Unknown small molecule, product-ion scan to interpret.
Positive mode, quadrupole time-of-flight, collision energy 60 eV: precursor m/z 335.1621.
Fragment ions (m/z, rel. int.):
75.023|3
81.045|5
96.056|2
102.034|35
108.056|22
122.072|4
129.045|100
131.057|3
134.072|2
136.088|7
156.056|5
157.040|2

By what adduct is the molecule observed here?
[M+H]+
Candidate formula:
C18H18N6O
What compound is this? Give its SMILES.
n1cccc(N2CCCN(C(=O)c3cnc4ccccc4n3)CC2)n1
